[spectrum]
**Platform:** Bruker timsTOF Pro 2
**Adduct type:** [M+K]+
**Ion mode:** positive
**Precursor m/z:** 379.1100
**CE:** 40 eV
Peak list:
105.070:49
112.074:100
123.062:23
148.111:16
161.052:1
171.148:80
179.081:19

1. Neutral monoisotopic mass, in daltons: 340.1457
2. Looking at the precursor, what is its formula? C16H24KN2O4S+
3. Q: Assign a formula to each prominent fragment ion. 148.111 C10H14N+, 112.074 C6H10NO+
4. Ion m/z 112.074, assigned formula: C6H10NO+
5. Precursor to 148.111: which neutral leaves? C6H10KNO4S
6. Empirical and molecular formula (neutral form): C16H24N2O4S
7. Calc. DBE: 6
8. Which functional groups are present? carboxylic acid; sulfonamide; benzene ring; piperidine
9. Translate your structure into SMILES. Cc1cccc(C(C)(C)NS(=O)(=O)N2CCC(C(=O)O)CC2)c1
